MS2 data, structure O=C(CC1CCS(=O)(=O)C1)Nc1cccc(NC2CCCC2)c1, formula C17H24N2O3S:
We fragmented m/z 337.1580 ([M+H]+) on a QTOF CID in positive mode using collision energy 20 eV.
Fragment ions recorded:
<peaks>
109.0765|17 = C6H9N2+
161.0275|27 = C6H9O3S+
177.1393|3 = C11H17N2+
251.0855|3 = C12H15N2O2S+
269.0962|100 = C12H17N2O3S+
337.1586|44 = C17H25N2O3S+
</peaks>
